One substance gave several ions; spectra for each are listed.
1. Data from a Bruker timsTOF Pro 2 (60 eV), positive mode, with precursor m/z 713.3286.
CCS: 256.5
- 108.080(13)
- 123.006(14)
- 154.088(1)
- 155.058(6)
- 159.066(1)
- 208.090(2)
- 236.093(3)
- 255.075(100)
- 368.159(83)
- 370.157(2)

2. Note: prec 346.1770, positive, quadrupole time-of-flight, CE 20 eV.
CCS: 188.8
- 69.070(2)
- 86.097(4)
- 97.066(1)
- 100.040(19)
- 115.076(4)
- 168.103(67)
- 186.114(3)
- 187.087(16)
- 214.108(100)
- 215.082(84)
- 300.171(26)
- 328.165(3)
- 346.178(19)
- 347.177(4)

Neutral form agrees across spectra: 345.1697 from 713.3286 as [2M+Na]+, 345.1697 from 346.1770 as [M+H]+.
1. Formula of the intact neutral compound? C18H23N3O4
2. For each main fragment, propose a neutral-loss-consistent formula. from the [2M+Na]+ precursor, 368.159 C18H23N3NaO4+, 155.058 C8H8N2Na+, 123.006 C4H4NaO3+, 108.080 C5H11NNa+
3. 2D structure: Cc1ccc(-c2noc(CCC(=O)NC(C(=O)O)C(C)(C)C)n2)cc1
